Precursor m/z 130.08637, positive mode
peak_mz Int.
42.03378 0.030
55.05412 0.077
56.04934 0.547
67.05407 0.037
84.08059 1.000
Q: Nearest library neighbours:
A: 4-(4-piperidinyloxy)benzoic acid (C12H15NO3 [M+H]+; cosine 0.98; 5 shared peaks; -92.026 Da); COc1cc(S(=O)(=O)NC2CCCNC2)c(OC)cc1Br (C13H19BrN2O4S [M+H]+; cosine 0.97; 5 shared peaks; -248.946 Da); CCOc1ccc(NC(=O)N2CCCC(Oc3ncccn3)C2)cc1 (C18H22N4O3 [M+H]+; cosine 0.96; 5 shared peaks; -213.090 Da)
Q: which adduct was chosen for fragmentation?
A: [M+H]+
Q: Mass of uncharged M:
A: 129.0790
Q: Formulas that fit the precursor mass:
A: C6H11NO2 (+0.9 ppm)
Q: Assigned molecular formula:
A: C6H11NO2
Q: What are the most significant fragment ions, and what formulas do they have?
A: 84.08059 C5H10N+; 67.05407 C5H7+; 56.04934 C3H6N+; 55.05412 C4H7+; 42.03378 C2H4N+
Q: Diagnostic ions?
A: 84.08059 = tetrahydropyridinium (piperidine type)
Q: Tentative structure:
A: O=C(O)C1CCCCN1
Q: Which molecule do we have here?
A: L-pipecolate
Q: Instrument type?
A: Orbitrap ID-X
Q: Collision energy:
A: 60% (normalized)
